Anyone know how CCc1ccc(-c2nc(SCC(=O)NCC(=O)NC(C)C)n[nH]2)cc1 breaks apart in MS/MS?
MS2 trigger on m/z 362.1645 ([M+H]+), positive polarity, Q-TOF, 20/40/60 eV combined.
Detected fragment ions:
BIG PEAKS (> 30 %): 218.0754 [C11H12N3S+]; 246.0703 [C12H12N3OS+]; 132.0812; 362.1650 [C17H24N5O2S+] | MID-SIZE PEAKS (5–30 %): 303.0918 [C14H15N4O2S+]; 117.1026 [C5H13N2O+]; 131.0745; 133.0743; 159.0919; 275.0968 [C13H15N4OS+]; 116.0499; 248.0683; 220.0727; 117.0573; 189.0482 [C10H9N2S+] | SMALL PEAKS (≤ 5 %): 87.0013; 206.0748 [C10H12N3S+]; 190.0466; 131.0608; 157.0983 [C7H13N2O2+]
